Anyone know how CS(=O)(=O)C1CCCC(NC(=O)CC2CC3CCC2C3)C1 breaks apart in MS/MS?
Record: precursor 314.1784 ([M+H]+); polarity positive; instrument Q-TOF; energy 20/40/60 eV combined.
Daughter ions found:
abundant [>30%]: m/z 314.179, 178.090, 109.102
less abundant [5-30%]: m/z 234.186, 154.123, 137.097, 98.097, 95.086, 81.071, 81.001, 79.055, 67.055
